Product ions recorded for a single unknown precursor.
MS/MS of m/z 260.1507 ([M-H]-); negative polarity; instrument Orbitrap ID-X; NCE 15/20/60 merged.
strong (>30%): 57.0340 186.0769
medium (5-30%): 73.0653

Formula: C12H23NO5
Smiles: CC(C)(C)OCC(NC(=O)OC(C)(C)C)C(=O)O
Name: Boc-Ser(tBu)-OH
